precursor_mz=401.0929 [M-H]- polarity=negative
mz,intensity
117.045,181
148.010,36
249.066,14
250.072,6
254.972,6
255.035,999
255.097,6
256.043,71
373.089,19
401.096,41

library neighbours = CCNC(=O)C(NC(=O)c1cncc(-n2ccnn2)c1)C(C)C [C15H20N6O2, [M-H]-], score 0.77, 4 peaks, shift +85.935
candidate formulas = C13H16ClF5N6O (+1.9 ppm), C13H22O14 (-1.9 ppm), C11H15F5N8OS (-2.0 ppm), C19H14N8OS (-2.4 ppm), C13H25Cl2N4O4P (+2.8 ppm); 106 CHNOPSFCl formulas within 5 ppm
formula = C19H14N8OS
smiles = O=c1cc(CSc2nnnn2-c2ccccc2)nc2nc(-c3ccccc3)[nH]n12
instrument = Orbitrap ID-X
collision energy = NCE 20%
